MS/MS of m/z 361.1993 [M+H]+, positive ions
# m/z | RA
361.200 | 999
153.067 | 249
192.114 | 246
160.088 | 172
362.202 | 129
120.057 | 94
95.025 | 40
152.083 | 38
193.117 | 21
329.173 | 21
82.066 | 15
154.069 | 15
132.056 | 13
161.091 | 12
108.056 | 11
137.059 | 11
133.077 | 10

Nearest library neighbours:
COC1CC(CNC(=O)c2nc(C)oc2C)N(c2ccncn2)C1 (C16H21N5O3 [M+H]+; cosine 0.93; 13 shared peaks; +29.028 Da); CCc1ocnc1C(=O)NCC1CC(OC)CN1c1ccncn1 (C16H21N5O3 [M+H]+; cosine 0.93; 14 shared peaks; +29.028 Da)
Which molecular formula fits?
C17H24N6O3
Interpreted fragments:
192.114 C10H14N3O+; 160.088 C9H10N3+; 153.067 C7H9N2O2+; 120.057 C6H6N3+; 95.025 C4H3N2O+
Best-matching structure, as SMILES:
COCCn1ccc(C(=O)NCC2CC(OC)CN2c2ccncn2)n1
Instrument:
Bruker timsTOF Pro 2
CE:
stepped 20/40/60 eV
CCS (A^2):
188.7
